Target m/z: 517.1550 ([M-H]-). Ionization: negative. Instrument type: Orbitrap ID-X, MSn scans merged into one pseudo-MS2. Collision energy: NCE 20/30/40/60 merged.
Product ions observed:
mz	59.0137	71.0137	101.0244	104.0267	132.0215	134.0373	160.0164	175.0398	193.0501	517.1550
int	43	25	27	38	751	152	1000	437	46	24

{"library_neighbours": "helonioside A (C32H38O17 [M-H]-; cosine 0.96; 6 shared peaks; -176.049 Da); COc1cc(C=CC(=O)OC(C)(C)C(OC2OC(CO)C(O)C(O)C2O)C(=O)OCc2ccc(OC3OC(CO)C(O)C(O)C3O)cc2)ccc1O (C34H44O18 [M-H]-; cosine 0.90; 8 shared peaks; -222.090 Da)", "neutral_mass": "518.1636", "formula": "C22H30O14", "class": "Cinnamic acids and derivatives / Hydroxycinnamic acids and derivatives", "np_class": "Shikimates and Phenylpropanoids; Phenylpropanoids (C6-C3); Cinnamic acids and derivatives", "groups": "ester; phenol; alcohol; methoxy; glycoside; benzene ring", "name": "Sibiricose A5", "smiles": "COc1cc(C=CC(=O)OC2C(O)C(CO)OC2(CO)OC2OC(CO)C(O)C(O)C2O)ccc1O", "reported_from": "Polygala tenuifolia, Polygala sibirica, Polygala arillata"}
